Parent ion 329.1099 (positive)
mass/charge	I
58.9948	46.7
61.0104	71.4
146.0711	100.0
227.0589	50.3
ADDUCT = [M+H-H2O]+
CANDIDATE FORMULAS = C13H22N4O3S2 (-0.4 ppm), C11H16F2N8OS (-1.1 ppm), C14H28Cl2O3S (-1.3 ppm), C11H22ClF2N4O2P (-1.5 ppm), C8H23ClN8OS2 (+2.1 ppm); 44 CHNOPSFCl formulas within 5 ppm
FORMULA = C13H22N4O3S2
FRAGMENTS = 227.0589 C8H11N4O2S+; 146.0711 C8H8N3+; 61.0104 C2H5S+; 58.9948 C2H3S+
GROUPS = alcohol; sulfonamide; thioether
SMILES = CSCC(C)(O)CNc1ccc(S(=O)(=O)NCC2CC2)nn1
NAME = N-(cyclopropylmethyl)-6-{[2-hydroxy-2-methyl-3-(methylsulfanyl)propyl]amino}pyridazine-3-sulfonamide
INSTRUMENT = Orbitrap ID-X
COLLISION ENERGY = NCE 60%
